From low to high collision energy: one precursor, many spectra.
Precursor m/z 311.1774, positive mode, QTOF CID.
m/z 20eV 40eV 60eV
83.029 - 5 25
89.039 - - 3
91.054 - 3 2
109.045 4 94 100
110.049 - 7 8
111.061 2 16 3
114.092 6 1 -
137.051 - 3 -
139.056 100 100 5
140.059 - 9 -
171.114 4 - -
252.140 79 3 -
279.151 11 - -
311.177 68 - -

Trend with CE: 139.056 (C8H8FO+) dominant early, 109.045 (C7H6F+) dominant late.
Q: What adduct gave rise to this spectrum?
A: [M+H]+
Q: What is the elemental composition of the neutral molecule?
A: C16H23FN2O3
Q: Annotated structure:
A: CNC(=O)C1(COC)CCCN1Cc1cc(F)ccc1OC
